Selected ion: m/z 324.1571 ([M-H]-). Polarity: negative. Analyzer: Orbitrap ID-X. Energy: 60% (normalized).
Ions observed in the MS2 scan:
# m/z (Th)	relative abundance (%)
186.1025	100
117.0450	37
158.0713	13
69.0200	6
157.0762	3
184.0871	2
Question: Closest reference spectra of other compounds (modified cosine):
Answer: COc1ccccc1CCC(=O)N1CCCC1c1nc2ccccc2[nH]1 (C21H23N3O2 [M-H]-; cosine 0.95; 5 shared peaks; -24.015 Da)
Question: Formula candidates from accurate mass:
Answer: C16H19N7O (-2.3 ppm), C18H22F3NO (-3.0 ppm), C13H28NO6P (-3.2 ppm); 16 CHNOPSFCl formulas within 5 ppm
Question: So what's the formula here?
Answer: C16H19N7O
Question: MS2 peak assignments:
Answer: 186.1025 C11H12N3-, 158.0713 C9H8N3-, 117.0450 C7H5N2-
Question: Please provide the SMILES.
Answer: C(CCC(=O)N1CCCC1c1nc2ccccc2[nH]1)n1cnnn1
